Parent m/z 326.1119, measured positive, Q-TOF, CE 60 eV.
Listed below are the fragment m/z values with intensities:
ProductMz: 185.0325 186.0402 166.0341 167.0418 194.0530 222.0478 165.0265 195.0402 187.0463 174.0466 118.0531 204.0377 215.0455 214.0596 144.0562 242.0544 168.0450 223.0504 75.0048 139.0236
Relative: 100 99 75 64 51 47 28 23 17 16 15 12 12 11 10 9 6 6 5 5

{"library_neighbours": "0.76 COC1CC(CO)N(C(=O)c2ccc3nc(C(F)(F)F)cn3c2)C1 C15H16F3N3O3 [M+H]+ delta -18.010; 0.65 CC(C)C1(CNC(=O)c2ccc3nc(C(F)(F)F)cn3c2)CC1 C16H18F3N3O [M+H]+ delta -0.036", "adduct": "[M+H]+", "formula": "C15H14F3N3O2", "fragments": "194.0530 C9H6F2N3+, 186.0402 C8H5F3N2+, 185.0325 C8H4F3N2+, 167.0418 C8H5F2N2+, 166.0341 C8H4F2N2+", "rdbe": "9", "groups": "amide; pyridine; imidazole; trifluoromethyl", "smiles": "FC(F)(F)c1cn2cc(C(=O)N3CC4(CCCO4)C3)ccc2n1"}
